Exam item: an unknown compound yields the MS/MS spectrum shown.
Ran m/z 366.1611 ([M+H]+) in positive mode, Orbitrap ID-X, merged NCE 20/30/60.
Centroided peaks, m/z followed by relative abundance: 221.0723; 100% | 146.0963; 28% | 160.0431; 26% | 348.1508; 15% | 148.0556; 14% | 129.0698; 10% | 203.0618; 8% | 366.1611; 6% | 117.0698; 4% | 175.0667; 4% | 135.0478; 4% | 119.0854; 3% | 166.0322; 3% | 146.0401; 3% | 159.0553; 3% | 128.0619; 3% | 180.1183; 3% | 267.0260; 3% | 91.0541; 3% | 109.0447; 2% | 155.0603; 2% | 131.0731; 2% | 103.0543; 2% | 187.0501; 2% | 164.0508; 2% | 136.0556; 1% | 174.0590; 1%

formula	C21H20FN3O2
smiles	Cc1cc(F)ccc1-n1ccc(C(=O)N2CCc3ccccc3C2CO)n1
